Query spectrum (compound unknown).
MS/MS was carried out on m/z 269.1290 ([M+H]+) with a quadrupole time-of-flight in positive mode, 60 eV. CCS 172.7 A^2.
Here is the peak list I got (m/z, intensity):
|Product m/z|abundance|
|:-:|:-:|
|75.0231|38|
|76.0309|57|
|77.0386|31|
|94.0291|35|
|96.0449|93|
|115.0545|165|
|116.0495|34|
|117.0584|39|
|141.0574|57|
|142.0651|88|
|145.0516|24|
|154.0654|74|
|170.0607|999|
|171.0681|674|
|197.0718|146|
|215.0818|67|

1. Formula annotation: C16H16N2O2
2. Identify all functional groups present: amide, benzene ring, pyridine
3. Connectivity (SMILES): O=C(NCC1CC1)c1cccc(Oc2ccncc2)c1
